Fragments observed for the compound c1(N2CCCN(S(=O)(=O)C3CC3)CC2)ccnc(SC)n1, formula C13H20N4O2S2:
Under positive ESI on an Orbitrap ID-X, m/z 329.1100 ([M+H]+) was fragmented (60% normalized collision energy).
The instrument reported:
major [above 30% of base peak]: m/z 154.0433 [C6H8N3S+] 169.0669 [C7H11N3S+] 209.0857 [C9H13N4S+]
moderate [5-30%]: m/z 82.0651 [C5H8N+] 83.0729 [C5H9N+] 142.0434 [C5H8N3S+] 155.0511 [C6H9N3S+] 168.0591 [C7H10N3S+] 180.0591 [C8H10N3S+] 182.0748 [C8H12N3S+] 196.0904 [C9H14N3S+] 223.1014 [C10H15N4S+] 329.1102 [C13H21N4O2S2+]
minor [below 5%]: m/z 68.0494 [C4H6N+] 126.0246 [C5H6N2S+] 128.0277 140.0277 [C5H6N3S+] 140.0404 [C6H8N2S+] 156.0590 [C6H10N3S+] 166.0435 [C7H8N3S+]
